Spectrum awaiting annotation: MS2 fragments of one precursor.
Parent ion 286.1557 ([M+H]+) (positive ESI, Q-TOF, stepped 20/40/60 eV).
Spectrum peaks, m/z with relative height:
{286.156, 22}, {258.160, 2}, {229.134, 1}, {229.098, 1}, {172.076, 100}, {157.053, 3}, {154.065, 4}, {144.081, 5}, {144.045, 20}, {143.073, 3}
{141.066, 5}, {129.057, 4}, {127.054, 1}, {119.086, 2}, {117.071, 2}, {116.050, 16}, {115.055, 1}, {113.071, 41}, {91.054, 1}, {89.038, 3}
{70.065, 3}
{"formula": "C16H19N3O2", "name": "4-(1-ethyl-1H-indole-2-carbonyl)-6-methylpiperazin-2-one", "smiles": "CCn1c(C(=O)N2CC(=O)NC(C)C2)cc2ccccc21"}
